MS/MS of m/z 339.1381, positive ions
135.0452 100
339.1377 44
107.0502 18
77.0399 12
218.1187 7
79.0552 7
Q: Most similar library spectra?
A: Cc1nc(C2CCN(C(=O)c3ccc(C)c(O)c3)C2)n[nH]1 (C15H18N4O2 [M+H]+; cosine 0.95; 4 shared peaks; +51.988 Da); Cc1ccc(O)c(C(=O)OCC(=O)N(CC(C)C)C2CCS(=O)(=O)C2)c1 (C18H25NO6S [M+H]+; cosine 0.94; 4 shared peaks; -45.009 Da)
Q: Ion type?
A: [M+H]+
Q: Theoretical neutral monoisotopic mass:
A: 338.1300
Q: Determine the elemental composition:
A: C16H22N2O4S
Q: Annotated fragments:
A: 135.0452 C8H7O2+, 107.0502 C7H7O+, 77.0399 C6H5+
Q: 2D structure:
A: Cc1ccc(C(=O)N2CCCC(N3CCCS3(=O)=O)C2)cc1O
Q: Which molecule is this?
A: 2-[1-(3-hydroxy-4-methylbenzoyl)piperidin-3-yl]-1lambda6,2-thiazolidine-1,1-dione
Q: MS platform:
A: Bruker timsTOF Pro 2
Q: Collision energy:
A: stepped 20/40/60 eV
Q: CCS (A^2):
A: 175.5
